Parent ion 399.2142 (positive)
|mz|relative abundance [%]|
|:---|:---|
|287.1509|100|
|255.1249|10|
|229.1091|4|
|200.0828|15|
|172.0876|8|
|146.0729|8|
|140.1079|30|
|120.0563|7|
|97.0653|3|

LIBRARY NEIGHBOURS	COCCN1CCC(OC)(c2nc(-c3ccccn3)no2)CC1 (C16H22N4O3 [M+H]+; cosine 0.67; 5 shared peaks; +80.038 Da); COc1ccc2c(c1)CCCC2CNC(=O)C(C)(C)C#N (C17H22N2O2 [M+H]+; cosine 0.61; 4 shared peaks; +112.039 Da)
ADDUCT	[M+H]+
CANDIDATE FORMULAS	C20H26N6O3 (+0.7 ppm), C17H30ClF3N4O (+2.3 ppm), C20H26F4N4 (-6.1 ppm); 79 CHNOPSFCl formulas within 10 ppm
FORMULA	C20H26N6O3
SMILES	c1(-c2noc(C3(OC)CCN(C(C)c4nc(C(C)C)no4)CC3)n2)ccccn1
INSTRUMENT	Bruker timsTOF Pro 2
COLLISION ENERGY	40 eV
CCS	192.9
